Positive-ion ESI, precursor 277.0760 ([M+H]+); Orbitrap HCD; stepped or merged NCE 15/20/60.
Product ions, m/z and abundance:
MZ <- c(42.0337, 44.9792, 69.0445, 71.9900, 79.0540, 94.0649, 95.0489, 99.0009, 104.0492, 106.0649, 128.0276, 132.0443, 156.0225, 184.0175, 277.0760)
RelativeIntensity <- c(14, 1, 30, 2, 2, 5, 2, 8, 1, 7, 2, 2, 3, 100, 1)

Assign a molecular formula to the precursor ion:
C12H13N4O2S+
Key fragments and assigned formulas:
184.0175 C6H6N3O2S+; 156.0225 C5H6N3OS+; 106.0649 C7H8N+; 94.0649 C6H8N+; 42.0337 C2H4N+
Composition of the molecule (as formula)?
C12H12N4O2S
What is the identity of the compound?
2-[(5-hydroxy-6-methyl-1,2,4-triazin-3-yl)sulfanyl]-N-phenylacetamide
Enter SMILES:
Cc1n[nH]c(SCC(=O)Nc2ccccc2)nc1=O
